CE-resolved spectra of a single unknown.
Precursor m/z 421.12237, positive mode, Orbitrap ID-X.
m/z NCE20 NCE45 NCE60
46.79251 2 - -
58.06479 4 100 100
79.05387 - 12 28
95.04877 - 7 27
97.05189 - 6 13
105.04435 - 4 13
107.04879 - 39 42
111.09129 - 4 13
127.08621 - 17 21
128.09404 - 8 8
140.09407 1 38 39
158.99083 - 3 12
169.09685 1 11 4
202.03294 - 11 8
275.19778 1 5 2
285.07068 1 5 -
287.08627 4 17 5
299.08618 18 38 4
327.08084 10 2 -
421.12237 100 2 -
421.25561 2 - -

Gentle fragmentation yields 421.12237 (C20H22FN2O5S+) as the main ion, while stronger fragmentation makes 58.06479 (C3H8N+) the main ion.
1. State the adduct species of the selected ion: [M+H]+
2. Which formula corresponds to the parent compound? C20H21FN2O5S
3. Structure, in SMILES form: O=C(COc1ccccc1)N1CC2CN(S(=O)(=O)c3ccc(F)cc3)CC(C1)O2
